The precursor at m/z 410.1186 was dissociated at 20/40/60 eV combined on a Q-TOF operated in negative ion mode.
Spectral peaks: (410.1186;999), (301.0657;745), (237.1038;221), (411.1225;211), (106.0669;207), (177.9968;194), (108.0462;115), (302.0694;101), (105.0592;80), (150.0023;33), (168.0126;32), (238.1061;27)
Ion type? [M-H]-
What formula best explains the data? C21H21N3O4S
Elucidated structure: Cc1cccc(NS(=O)(=O)c2cc(NC(=O)c3cc(C4CC4)on3)ccc2C)c1
